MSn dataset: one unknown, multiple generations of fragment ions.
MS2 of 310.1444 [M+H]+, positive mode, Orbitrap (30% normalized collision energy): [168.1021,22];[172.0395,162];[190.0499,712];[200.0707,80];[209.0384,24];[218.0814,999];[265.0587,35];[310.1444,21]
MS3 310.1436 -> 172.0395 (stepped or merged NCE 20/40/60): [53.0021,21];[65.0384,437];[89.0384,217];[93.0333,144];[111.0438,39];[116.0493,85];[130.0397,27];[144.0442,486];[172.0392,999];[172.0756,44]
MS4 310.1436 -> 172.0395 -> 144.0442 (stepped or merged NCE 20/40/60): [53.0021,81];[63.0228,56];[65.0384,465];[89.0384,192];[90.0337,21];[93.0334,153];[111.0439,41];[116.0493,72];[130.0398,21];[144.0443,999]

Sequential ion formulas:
C19H20NO3+ -(C9H14O)-> C10H6NO2+ -(CO)-> C9H6NO+
{"formula": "C19H19NO3", "smiles": "c1ccc(OCC)c(N2C(=O)C3C4C=CC(C5CC45)C3C2=O)c1"}
